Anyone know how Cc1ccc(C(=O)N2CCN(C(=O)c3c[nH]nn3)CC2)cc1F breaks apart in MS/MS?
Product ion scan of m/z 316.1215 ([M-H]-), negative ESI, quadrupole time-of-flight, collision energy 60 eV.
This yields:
65.999 = 5 / 66.002 = 2 / 82.031 = 10 / 89.040 = 70 "C7H5-" / 109.046 = 100 "C7H6F-" / 115.045 = 3 /
134.040 = 3 "C8H5FN-" / 137.046 = 4 "C5H5N4O-" / 176.052 = 7 "C10H7FNO-"
